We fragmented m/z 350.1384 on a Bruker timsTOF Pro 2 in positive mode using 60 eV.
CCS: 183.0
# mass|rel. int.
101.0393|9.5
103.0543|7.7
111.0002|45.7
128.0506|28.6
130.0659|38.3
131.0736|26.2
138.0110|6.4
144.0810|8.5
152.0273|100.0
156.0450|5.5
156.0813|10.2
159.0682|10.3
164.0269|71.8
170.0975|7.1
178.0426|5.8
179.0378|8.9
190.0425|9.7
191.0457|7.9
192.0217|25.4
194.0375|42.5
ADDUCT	[M+H]+
PRECURSOR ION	C16H21ClN5O2+
FRAGMENTS	111.0002 C6H4Cl+
FORMULA	C16H20ClN5O2
SMILES	Cc1c(C(=O)N2CCCOC(CN)C2)nnn1-c1ccccc1Cl
